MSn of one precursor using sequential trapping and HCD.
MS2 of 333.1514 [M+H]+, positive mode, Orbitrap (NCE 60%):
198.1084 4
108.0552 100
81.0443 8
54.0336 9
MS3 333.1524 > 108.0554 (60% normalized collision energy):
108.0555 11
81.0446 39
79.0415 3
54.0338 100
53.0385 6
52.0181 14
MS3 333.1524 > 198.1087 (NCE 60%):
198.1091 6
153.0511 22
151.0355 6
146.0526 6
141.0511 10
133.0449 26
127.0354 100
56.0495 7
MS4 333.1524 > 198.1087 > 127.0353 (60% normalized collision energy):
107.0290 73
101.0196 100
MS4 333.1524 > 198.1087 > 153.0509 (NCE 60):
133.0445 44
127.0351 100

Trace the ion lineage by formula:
C17H19F2N4O+ -(C12H13F2NO)-> C5H6N3+
C17H19F2N4O+ -(C6H5N3O)-> C11H14F2N+ -(C4H9N)-> C7H5F2+
C17H19F2N4O+ -(C6H5N3O)-> C11H14F2N+ -(C2H7N)-> C9H7F2+
1. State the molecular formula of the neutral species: C17H18F2N4O
2. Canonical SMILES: N1(C(=O)C2NCc3[nH]ncc32)CCC(c2cccc(F)c2F)CC1
